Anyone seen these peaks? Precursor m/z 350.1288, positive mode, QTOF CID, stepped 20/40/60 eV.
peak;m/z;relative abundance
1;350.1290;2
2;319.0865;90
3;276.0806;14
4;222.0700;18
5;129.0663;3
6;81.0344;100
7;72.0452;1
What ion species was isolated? [M+H]+
Which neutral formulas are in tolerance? C15H19N5O3S (+1.9 ppm), C9H22Cl2FN7O2 (+5.5 ppm), C16H20N3O4P (+6.8 ppm), C13H24ClF3NO2P (+8.6 ppm), C11H23Cl2F2N5O (-9.3 ppm); 79 CHNOPSFCl formulas within 10 ppm
Molecular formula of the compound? C15H19N5O3S
Parent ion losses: CH5N (methylamine) to 319.0865
Canonical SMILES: CNC(=O)NC(=O)CCSc1nnc(C2CC2)n1Cc1ccco1
